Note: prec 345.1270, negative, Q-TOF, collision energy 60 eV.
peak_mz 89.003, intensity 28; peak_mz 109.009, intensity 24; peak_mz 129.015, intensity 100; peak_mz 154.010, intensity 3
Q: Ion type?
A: [M+CH3COO]-
Q: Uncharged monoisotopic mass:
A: 286.1129
Q: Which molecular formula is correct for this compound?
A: C13H16F2N2O3
Q: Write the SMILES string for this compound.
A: COc1c(F)ccc(F)c1C(=O)NCC1CNCCO1
